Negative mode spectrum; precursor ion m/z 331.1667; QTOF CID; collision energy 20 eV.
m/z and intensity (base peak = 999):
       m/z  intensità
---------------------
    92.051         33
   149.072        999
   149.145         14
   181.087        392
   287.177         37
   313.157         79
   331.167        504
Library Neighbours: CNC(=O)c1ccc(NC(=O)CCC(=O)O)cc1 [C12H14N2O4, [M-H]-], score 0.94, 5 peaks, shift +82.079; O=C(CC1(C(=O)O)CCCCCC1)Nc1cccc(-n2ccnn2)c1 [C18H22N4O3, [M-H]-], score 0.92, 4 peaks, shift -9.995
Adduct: [M-H]-
Neutral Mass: 332.1736
Formula: C18H24N2O4
Fragments: 313.157 C18H21N2O3-, 287.177 C17H23N2O2-, 181.087 C10H13O3-, 149.072 C8H9N2O-, 92.051 C6H6N-
Smiles: C(=O)(NC)c1ccc(NC(=O)CC2(C(=O)O)CCCCCC2)cc1
